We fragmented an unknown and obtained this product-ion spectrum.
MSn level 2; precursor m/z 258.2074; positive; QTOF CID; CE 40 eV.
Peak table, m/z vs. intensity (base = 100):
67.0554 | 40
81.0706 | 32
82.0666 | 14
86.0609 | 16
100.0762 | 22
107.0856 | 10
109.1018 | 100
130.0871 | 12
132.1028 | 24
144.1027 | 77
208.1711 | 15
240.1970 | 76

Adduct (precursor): [M+H]+. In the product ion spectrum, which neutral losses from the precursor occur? H2O (water) to 240.1970. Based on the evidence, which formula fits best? C14H27NO3. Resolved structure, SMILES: COC1CC(CO)N(CC2(O)CCC(C)CC2)C1.
